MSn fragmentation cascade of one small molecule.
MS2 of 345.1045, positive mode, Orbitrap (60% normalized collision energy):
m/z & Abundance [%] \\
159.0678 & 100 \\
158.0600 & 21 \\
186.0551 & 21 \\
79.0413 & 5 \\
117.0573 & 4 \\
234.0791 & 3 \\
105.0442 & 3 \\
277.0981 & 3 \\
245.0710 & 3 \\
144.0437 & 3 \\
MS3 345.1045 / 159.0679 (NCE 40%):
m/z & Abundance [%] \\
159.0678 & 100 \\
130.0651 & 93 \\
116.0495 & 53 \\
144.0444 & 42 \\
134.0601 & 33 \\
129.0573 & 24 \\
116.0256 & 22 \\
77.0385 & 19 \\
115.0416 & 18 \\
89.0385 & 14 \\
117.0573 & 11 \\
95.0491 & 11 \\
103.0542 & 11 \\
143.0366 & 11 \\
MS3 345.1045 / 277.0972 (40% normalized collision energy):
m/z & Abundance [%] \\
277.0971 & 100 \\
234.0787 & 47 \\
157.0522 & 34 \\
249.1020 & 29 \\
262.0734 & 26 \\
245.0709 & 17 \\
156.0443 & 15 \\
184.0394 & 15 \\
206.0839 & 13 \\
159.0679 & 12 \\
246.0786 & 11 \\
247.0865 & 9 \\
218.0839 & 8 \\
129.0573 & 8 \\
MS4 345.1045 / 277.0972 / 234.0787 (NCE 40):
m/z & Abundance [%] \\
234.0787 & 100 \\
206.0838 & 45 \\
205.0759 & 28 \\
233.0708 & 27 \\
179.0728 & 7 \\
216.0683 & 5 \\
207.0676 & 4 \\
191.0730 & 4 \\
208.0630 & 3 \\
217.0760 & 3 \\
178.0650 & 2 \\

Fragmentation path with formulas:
C18H15F2N2O3+, minus C8H6F2NO2 gives C10H9NO+
C18H15F2N2O3+, minus CH2F2O gives C17H13N2O2+, minus C2H3O gives C15H10N2O+
Ion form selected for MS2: [M+H]+. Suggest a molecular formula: C18H14F2N2O3. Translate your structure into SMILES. COc1ccc2nccc(C(=O)Nc3cccc(OC(F)F)c3)c2c1. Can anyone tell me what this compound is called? N-[3-(difluoromethoxy)phenyl]-6-methoxyquinoline-4-carboxamide.
